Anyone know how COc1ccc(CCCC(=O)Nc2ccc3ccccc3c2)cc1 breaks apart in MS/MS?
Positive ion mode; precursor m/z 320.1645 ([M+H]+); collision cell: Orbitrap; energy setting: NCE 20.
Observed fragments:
(144.0806 48) "C10H10N+"
(159.0804 4) "C11H11O+"
(177.0910 100) "C11H13O2+"
(212.1072 7) "C14H14NO+"
(320.1647 23) "C21H22NO2+"
